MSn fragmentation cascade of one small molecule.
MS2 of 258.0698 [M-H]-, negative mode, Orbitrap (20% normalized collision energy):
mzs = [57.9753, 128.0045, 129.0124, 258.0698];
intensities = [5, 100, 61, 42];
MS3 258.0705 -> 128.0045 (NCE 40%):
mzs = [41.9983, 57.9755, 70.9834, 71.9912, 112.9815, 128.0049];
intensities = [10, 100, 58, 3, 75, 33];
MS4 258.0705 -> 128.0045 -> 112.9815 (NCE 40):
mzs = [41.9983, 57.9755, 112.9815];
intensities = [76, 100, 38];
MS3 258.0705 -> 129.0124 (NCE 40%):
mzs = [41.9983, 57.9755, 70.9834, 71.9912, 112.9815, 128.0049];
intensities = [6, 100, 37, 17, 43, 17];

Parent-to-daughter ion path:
C13H12N3OS- -(C9H8N)-> C4H4N2OS- -(CH3)-> C3HN2OS-
C13H12N3OS- -(C9H7N)-> C4H5N2OS-
formula: C13H13N3OS
class: Organic acids and derivatives > Carboxylic acids and derivatives > Amino acids, peptides, and analogues
name: Necrostatin-1
smiles: CN1C(=O)C(Cc2c[nH]c3ccccc23)NC1=S
